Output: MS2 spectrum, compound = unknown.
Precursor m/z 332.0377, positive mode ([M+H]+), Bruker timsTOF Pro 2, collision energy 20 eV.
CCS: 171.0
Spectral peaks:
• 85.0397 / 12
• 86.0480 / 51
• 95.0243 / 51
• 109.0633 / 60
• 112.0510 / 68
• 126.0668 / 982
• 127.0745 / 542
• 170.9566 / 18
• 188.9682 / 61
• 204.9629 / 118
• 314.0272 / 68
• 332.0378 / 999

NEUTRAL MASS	331.0297
PRECURSOR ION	C11H14N3O5S2+
FRAGMENTS	314.0272 C11H12N3O4S2+, 204.9629 C6H5O4S2+, 188.9682 C6H5O3S2+, 126.0668 C5H8N3O+, 112.0510 C4H6N3O+
NEUTRAL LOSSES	H2O (water) to 314.0272
FORMULA	C11H13N3O5S2
RDBE	7
GROUPS	carboxylic acid; methoxy; sulfonamide; thiophene; pyrazole
SMILES	COc1nn(C)cc1NS(=O)(=O)c1cc(C)c(C(=O)O)s1
